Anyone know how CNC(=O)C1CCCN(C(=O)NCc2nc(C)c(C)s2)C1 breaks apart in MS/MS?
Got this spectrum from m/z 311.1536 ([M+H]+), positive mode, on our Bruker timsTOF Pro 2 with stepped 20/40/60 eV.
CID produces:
W (0-5%):
70.995; 85.011; 125.108 [C7H13N2+]
M (5-30%):
84.081 [C5H10N+]; 86.019; 112.076 [C6H10NO+]; 114.092 [C6H12NO+]; 311.154 [C14H23N4O2S+]
S (30-100%):
126.038 [C6H8NS+]; 143.119 [C7H15N2O+]; 169.044 [C7H9N2OS+]
